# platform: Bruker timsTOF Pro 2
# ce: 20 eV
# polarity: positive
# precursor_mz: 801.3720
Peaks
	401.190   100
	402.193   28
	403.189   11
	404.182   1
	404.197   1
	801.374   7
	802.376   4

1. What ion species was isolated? [2M+H]+
2. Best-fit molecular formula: C22H28N2O3S
